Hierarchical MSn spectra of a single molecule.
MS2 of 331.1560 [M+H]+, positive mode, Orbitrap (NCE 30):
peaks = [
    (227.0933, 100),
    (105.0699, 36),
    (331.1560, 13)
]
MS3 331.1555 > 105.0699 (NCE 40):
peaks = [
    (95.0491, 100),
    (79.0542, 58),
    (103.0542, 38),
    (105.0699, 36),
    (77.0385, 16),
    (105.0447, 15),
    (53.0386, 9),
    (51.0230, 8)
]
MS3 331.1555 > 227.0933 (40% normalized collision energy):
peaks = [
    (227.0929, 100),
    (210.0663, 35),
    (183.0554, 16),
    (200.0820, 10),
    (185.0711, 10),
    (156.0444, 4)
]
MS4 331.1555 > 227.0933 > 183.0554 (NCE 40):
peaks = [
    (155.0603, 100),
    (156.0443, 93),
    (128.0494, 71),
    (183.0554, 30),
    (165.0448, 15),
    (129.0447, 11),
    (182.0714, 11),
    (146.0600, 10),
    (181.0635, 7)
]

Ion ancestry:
C20H19N4O+ -(C12H10N4O)-> C8H9+
C20H19N4O+ -(C8H8)-> C12H11N4O+ -(CH4N2)-> C11H7N2O+
{"formula": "C20H18N4O", "class": "Organoheterocyclic compounds > Pyrroles > Substituted pyrroles", "smiles": "CC(Nc1ncnc2[nH]c(-c3ccc(O)cc3)cc12)c1ccccc1"}
